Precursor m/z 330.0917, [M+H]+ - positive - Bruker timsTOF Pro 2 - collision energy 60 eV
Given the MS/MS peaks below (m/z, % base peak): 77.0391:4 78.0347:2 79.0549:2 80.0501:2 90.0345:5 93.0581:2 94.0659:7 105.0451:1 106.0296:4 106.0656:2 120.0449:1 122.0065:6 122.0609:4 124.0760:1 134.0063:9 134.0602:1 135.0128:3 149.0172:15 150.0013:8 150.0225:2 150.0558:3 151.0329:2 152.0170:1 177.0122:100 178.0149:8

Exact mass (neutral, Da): 329.0834
Key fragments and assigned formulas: 177.0122 C8H5N2OS+, 149.0172 C7H5N2S+, 134.0063 C7H4NS+, 122.0609 C7H8NO+, 106.0296 C6H4NO+, 94.0659 C6H8N+, 90.0345 C6H4N+, 77.0391 C6H5+
Which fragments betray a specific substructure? 77.0391 = phenyl
Q: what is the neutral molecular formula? C16H15N3O3S
Structure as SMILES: O=C(Nc1ccc2ncsc2c1)c1coc(C2CCOCC2)n1
